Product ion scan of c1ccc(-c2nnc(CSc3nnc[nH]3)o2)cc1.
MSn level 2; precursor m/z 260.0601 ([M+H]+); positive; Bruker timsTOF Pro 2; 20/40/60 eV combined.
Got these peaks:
mass | abundance | Annotation
:--- | :--- | :---
77.039 | 40.5 | C6H5+
84.986 | 4.9 | C2HN2S+
91.042 | 2.6 | 
102.013 | 3.6 | C2H4N3S+
103.055 | 31.6 | 
104.050 | 2.1 | 
105.034 | 100.0 | 
111.997 | 5.9 | C3H2N3S+
114.012 | 5.4 | C3H4N3S+
118.053 | 4.4 | C7H6N2+
139.008 | 14.2 | 
159.056 | 32.5 | C9H7N2O+
163.033 | 2.0 | C8H7N2S+
191.028 | 9.6 | C9H7N2OS+
260.060 | 59.3 | C11H10N5OS+
